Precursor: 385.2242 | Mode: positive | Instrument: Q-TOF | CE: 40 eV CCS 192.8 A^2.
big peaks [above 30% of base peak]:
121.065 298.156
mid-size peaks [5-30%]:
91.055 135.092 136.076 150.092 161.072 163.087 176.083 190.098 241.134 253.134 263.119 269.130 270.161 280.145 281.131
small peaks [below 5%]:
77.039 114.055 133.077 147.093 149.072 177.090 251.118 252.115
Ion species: [M+H]+
Composition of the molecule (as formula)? C21H28N4O3
Enter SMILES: COc1cccc(CNCC2CCn3ncc(C(=O)N4CCOCC4)c3C2)c1
